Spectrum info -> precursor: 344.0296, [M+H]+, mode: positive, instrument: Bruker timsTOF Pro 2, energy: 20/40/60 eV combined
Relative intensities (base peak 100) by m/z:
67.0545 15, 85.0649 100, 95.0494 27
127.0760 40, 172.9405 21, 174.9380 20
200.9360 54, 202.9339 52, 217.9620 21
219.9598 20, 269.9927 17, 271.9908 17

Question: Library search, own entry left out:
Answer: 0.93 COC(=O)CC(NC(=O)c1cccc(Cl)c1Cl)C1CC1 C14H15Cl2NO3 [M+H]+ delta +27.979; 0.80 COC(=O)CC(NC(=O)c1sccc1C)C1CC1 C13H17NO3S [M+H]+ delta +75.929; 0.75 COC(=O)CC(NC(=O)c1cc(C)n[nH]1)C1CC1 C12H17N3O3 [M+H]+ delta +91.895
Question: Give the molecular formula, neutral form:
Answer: C14H15BrFNO3
Question: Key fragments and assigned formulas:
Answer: 269.9927 C11H10BrFNO+; 217.9620 C7H6BrFNO+; 200.9360 C7H3BrFO+; 172.9405 C6H3BrF+; 127.0760 C7H11O2+; 95.0494 C6H7O+; 85.0649 C5H9O+; 67.0545 C5H7+
Question: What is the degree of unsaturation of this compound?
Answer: 7
Question: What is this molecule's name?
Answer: methyl 3-[(2-bromo-5-fluorophenyl)formamido]-3-cyclopropylpropanoate
Question: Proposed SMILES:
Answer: C(CC(=O)OC)(NC(=O)c1cc(F)ccc1Br)C1CC1
